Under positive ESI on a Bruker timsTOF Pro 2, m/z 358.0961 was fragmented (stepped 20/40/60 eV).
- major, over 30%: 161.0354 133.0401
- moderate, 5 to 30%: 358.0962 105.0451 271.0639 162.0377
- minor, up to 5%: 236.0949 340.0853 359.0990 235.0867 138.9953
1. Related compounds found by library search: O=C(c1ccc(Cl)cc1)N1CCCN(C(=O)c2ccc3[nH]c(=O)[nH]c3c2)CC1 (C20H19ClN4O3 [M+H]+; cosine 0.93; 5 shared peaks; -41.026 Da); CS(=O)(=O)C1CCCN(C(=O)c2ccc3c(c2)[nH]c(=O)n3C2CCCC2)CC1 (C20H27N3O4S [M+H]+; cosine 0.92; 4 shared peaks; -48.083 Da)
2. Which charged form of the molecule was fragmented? [M+H]+
3. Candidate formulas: C10H16N9O2PS (+0.8 ppm), C10H18Cl2FN7O2 (+1.4 ppm), C18H16ClN3O3 (+2.3 ppm), C9H20F4N3O3PS (-3.0 ppm); 103 CHNOPSFCl formulas within 10 ppm
4. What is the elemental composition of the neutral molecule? C18H16ClN3O3
5. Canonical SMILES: O=C(c1ccc2[nH]c(=O)[nH]c2c1)N1CCOC(c2ccc(Cl)cc2)C1
